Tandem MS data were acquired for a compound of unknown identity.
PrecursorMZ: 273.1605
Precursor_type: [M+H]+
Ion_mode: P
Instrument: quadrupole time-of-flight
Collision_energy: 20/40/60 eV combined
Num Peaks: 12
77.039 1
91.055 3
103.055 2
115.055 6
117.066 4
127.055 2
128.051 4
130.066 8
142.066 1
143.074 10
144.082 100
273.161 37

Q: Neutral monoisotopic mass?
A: 272.1525
Q: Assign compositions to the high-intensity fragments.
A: 144.082 C10H10N+; 143.074 C10H9N+; 130.066 C9H8N+
Q: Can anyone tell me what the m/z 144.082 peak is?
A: C10H10N+
Q: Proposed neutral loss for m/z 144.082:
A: C6H11NO2
Q: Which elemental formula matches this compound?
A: C16H20N2O2
Q: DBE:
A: 8
Q: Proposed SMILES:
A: Cc1cc2ccccc2n1CC(=O)N1CCOC(C)C1
